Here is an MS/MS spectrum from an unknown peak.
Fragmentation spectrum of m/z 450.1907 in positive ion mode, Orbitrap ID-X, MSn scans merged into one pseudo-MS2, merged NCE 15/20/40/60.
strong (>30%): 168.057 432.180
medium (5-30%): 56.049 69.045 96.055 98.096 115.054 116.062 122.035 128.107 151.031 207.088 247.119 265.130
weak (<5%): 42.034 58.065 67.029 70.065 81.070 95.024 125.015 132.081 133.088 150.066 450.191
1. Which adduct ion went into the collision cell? [M+H]+
2. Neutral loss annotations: H2O (water) to 432.180
3. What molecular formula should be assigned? C21H28ClN5O4
4. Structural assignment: CC1CN(C(=O)Cn2cc(NC(=O)NCC(C)(O)c3cccc(Cl)c3)cn2)CC(C)O1
